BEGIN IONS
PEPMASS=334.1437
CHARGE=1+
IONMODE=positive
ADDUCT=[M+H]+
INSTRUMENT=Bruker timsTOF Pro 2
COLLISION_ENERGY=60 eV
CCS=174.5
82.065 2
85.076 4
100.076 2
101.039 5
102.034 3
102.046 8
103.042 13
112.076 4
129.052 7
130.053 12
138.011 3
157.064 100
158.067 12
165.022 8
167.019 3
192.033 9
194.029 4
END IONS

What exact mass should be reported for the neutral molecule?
333.1356
Proposed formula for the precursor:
C16H21ClN5O+
Assigned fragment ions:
192.033 C9H7ClN3+; 112.076 C6H10NO+; 103.042 C7H5N+; 85.076 C4H9N2+
Can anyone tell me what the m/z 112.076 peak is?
C6H10NO+
Loss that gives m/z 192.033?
C7H14N2O
Any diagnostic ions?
100.076 = methylene-morpholinium
Assigned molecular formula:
C16H20ClN5O
Anyone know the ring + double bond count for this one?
9
Which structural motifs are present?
tertiary amine; benzene ring; morpholine; pyrrolidine; aryl chloride
SMILES:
CN1CCOC2CN(Cc3ccc(Cl)cc3-n3cncn3)CC21
Annotated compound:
1-(2-{[(4aS,7aR)-4-methyl-octahydropyrrolo[3,4-b][1,4]oxazin-6-yl]methyl}-5-chlorophenyl)-1H-1,2,4-triazole
